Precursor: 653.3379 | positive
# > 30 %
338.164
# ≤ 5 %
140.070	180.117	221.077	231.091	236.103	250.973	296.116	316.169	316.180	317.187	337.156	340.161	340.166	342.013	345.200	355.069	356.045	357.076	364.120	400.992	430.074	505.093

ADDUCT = [2M+Na]+
FORMULA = C18H22FN3O
FRAGMENTS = 338.164 C18H22FN3NaO+
SMILES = c1cc(CC2CCCN2C(=O)CCc2cnn(C)c2)ccc1F
INSTRUMENT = Bruker timsTOF Pro 2
COLLISION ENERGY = stepped 20/40/60 eV
CCS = 239.1
